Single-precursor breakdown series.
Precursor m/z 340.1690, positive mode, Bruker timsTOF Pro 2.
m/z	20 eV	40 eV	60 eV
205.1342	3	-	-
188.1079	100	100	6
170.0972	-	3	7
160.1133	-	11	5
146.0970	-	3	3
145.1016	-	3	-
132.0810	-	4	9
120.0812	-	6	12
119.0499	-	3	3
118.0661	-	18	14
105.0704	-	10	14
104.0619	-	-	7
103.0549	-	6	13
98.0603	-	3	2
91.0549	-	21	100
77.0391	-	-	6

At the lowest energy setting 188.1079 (C12H14NO+) is the base peak; at the highest, 91.0549 (C7H7+) is.
Adduct: [M+H]+
Fragments: 188.1079 C12H14NO+, 160.1133 C11H14N+, 120.0812 C8H10N+, 118.0661 C8H8N+, 105.0704 C8H9+, 103.0549 C8H7+, 91.0549 C7H7+
Formula: C16H25N3O3S
Smiles: CC(C)N(C)S(=O)(=O)NCc1ccc(CN2CCCC2=O)cc1
